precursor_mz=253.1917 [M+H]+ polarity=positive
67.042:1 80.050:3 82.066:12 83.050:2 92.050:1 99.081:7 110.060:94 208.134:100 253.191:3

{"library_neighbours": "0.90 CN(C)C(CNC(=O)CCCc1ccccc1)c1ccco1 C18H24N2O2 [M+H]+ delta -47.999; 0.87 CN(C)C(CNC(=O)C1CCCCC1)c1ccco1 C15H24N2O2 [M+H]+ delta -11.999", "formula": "C14H24N2O2", "precursor_ion": "C14H25N2O2+", "smiles": "CN(C)C(CNC(=O)CC(C)(C)C)c1ccco1", "instrument": "Bruker timsTOF Pro 2", "collision_energy": "stepped 20/40/60 eV", "ccs": "160.0"}
